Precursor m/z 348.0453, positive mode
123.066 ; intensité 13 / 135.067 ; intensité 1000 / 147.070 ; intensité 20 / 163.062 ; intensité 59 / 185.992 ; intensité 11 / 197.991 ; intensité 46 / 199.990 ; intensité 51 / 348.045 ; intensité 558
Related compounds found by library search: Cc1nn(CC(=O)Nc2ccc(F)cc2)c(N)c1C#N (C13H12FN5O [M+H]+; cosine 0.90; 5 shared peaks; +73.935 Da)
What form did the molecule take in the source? [M+H]+
Formula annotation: C14H14BrN5O
Label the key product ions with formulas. 197.991 C8H9BrN+; 163.062 C7H7N4O+; 135.067 C6H7N4+
Elucidated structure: Cc1cc(NC(=O)Cn2nc(C)c(C#N)c2N)ccc1Br
Instrument: Bruker timsTOF Pro 2
Which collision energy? 20 eV
CCS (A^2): 179.0
